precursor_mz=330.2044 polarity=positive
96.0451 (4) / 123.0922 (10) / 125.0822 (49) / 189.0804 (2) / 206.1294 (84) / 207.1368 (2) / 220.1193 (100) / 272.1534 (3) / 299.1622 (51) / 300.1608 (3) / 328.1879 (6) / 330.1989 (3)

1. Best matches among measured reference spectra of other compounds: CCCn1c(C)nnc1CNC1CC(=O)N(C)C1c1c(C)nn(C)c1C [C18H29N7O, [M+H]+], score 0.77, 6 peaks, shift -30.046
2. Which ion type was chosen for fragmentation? [M+H]+
3. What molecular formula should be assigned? C16H23N7O
4. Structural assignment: Cc1nn(C)c(C)c1C1C(NCc2nccc(N)n2)CC(=O)N1C
5. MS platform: Bruker timsTOF Pro 2
6. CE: 20 eV
7. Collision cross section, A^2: 179.1
